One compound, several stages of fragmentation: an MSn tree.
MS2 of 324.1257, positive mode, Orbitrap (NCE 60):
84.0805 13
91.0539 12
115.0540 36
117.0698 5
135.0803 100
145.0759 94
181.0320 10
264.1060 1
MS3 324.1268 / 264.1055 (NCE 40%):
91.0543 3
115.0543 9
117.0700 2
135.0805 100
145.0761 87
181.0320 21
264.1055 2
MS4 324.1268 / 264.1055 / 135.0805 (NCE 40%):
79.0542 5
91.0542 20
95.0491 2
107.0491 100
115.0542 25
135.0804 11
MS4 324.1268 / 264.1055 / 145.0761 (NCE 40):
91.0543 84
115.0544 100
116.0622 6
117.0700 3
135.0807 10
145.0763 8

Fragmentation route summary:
C16H22NO4S+, minus C2H4O2 gives C14H18NO2S+
Q: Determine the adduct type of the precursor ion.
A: [M+H]+
Q: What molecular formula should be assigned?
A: C16H21NO4S
Q: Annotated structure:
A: O=C(O)CC1CCCCN1S(=O)(=O)c1ccc2c(c1)CCC2
